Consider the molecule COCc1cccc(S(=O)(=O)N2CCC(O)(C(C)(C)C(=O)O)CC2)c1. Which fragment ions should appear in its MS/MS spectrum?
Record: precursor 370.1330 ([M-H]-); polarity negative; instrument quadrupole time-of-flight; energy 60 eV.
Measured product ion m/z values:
{"ms2": [[63.9631, 59, "O2S-"], [87.0461, 999, "C4H7O2-"], [105.0347, 123, "C7H5O-"], [121.0650, 413, "C8H9O-"], [136.0727, 65], [137.0607, 94, "C8H9O2-"], [185.0278, 602, "C8H9O3S-"], [200.0384, 239, "C8H10NO3S-"]]}
Collision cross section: 188.0
